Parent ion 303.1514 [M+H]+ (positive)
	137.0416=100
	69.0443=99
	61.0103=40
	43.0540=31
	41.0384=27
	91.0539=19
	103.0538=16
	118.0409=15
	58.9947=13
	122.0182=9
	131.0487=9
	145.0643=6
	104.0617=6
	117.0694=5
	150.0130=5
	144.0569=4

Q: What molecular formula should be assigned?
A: C17H22N2OS
Q: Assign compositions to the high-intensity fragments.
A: 137.0416 C8H9S+, 131.0487 C9H7O+, 118.0409 C8H6O+, 103.0538 C8H7+, 91.0539 C7H7+, 69.0443 C3H5N2+, 43.0540 C3H7+, 41.0384 C3H5+
Q: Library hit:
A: Neticonazole
Q: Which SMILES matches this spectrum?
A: CCCCCOc1ccccc1C(=CSC)n1ccnc1
Q: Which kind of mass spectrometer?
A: Orbitrap ID-X
Q: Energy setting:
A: NCE 60%
